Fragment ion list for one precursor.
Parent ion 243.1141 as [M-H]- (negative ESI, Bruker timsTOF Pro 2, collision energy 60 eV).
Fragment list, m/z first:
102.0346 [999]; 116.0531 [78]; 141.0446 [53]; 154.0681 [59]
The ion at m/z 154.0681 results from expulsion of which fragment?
C3H7NO2
Composition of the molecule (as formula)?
C14H16N2O2
What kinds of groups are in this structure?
amide, nitrile, benzene ring
Known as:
N-[(4-cyanophenyl)methyl]oxane-4-carboxamide
Proposed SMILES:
C1CC(C(=O)NCc2ccc(C#N)cc2)CCO1
